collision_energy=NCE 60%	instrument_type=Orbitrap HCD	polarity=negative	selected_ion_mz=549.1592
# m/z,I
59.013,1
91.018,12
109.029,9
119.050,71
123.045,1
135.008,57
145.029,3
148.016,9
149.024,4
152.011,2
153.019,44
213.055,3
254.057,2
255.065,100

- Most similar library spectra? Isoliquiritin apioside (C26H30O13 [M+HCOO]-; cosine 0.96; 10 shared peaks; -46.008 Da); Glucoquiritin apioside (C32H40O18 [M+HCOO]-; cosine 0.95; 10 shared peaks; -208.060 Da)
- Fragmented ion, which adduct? [M-H]-
- Monoisotopic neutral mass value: 550.1686
- Neutral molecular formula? C26H30O13
- Proposed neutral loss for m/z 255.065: C11H18O9
- What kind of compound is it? Phenylpropanoids and polyketides / Flavonoids
- How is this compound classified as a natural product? Shikimates and Phenylpropanoids; Flavonoids; Chalcones
- Resolved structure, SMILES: O=C(C=Cc1ccc(O)cc1)c1ccc(OC2OC(CO)C(O)C(O)C2OC2OCC(O)(CO)C2O)cc1O
- Compound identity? Licraside
